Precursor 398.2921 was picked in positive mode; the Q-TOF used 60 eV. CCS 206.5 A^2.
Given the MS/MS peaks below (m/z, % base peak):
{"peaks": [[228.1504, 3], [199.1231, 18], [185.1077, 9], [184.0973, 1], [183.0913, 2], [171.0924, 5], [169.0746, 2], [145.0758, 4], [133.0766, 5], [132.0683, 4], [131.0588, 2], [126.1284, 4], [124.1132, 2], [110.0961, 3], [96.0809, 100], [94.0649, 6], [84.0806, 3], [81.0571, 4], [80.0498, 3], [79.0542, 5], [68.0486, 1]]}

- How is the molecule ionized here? [M+H]+
- Anyone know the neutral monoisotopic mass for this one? 397.2842
- What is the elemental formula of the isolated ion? C23H36N5O+
- Propose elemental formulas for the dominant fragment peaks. 199.1231 C13H15N2+, 185.1077 C12H13N2+, 171.0924 C11H11N2+, 133.0766 C8H9N2+, 126.1284 C8H16N+, 96.0809 C6H10N+, 94.0649 C6H8N+, 79.0542 C6H7+
- Elemental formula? C23H35N5O
- Hydrogen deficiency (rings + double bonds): 9
- Groups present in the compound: amide; tertiary amine; benzene ring; piperidine; imidazole
- Canonical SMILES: C1CC(Cc2nc3ccccc3[nH]2)CCN1CC(=O)NC1CCN(C(C)C)CC1
